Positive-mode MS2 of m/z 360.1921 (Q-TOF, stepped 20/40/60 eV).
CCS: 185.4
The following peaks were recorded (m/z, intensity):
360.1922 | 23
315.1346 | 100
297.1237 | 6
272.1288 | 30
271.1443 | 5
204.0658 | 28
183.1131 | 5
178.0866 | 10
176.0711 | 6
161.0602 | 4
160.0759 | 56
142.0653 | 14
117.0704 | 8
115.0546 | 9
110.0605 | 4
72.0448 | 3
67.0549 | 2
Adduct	[M+H]+
Formula	C19H25N3O4
Smiles	CN(C)C(=O)N1CCC(C(=O)N2CCc3cccc(C(=O)O)c3C2)CC1
